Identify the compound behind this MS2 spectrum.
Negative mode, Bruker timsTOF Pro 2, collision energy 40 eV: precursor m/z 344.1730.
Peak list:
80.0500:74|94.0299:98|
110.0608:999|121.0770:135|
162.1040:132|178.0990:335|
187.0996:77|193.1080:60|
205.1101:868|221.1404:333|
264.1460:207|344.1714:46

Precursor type [M-H]-; M(neutral) = 344.1730 + 1.0073 = 345.1803 Da.
Candidates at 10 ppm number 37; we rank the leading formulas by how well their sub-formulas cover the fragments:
C17H23N5O3 +0.5 ppm, 100%
C11H24N9O2P +3.5 ppm, 100%
C15H28N3O4P -4.2 ppm, 100%
Tied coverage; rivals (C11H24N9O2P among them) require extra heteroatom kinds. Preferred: C17H23N5O3, +0.5 ppm, RDBE 9.
Top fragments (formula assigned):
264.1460 C12H18N5O2-, loss of C5H4O
221.1404 C11H17N4O-, loss of C6H5NO2
205.1101 C10H13N4O-, loss of C7H9NO2
178.0990 C9H12N3O-, loss of C8H10N2O2
162.1040 C9H12N3-, loss of C8H10N2O3
121.0770 C7H9N2-, loss of C10H13N3O3
110.0608 C6H8NO-, loss of C11H14N4O2
Matched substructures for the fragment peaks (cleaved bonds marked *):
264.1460 *N(C)C(=O)CN1CCCC(c2cc(C(N)=O)[nH]n2)C1
221.1404 *c1cc(C2CCCN(CC(=O)N(*)C)C2)n[nH]1
205.1101 *CN1CCCC(c2cc(C(N)=O)[nH]n2)C1
162.1040 *CN1CCCC(c2cc(*)[nH]n2)C1
Annotated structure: 3-[1-({[(furan-2-yl)methyl](methyl)carbamoyl}methyl)piperidin-3-yl]-1H-pyrazole-5-carboxamide (C17H23N5O3), CN(Cc1ccco1)C(=O)CN1CCCC(c2cc(C(N)=O)[nH]n2)C1
Caveat: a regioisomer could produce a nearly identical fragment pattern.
